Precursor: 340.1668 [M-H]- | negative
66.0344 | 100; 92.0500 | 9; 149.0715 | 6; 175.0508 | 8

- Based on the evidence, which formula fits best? C19H23N3O3
- Which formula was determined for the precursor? C19H22N3O3-
- Which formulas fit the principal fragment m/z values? 175.0508 C9H7N2O2-; 149.0715 C8H9N2O-; 92.0500 C6H6N-; 66.0344 C4H4N-
- Please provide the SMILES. CNC(=O)c1cccc(NC(=O)CC2(n3cccc3)CCOCC2)c1
- Instrument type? Orbitrap ID-X
- CE: NCE 60%
